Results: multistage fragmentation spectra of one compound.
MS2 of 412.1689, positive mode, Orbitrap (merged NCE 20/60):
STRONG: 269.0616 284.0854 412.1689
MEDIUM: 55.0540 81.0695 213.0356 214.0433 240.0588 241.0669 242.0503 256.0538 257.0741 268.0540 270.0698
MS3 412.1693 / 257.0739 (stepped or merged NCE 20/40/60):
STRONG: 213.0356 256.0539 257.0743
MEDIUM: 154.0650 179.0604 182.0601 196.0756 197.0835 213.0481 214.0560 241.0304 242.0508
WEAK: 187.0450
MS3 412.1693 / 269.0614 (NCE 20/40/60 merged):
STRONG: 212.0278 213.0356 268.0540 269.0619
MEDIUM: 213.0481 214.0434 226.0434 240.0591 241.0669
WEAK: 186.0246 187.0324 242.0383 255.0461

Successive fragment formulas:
C22H26N3O3S+, minus C8H13NO2 gives C14H13N2OS+
C22H26N3O3S+, minus C8H15O2 gives C14H11N3OS+
{"adduct": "[M+H]+", "formula": "C22H25N3O3S", "smiles": "COc1ccc(-c2csc3ncnc(N4CCOCC5(CCOCC5)C4)c23)cc1"}
